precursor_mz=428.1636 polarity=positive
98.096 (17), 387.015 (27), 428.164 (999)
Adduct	[M+H]+
Candidate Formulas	C14H21N9O7 (-0.2 ppm), C22H25N3O4S (-0.6 ppm), C23H18FN7O (+1.5 ppm), C15H27F6N3S2 (+3.0 ppm), C13H24F3N9S2 (+3.5 ppm); 93 CHNOPSFCl formulas within 5 ppm
Formula	C22H25N3O4S
Groups	methoxy, sulfonamide, benzene ring
Name	1-{5-[5-(4-METHOXYPHENYL)-1,3,4-OXADIAZOL-2-YL]-2-METHYLBENZENESULFONYL}AZEPANE
Smiles	S(=O)(=O)(c1cc(-c2nnc(-c3ccc(OC)cc3)o2)ccc1C)N1CCCCCC1
Instrument	Orbitrap ID-X
Collision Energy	NCE 20
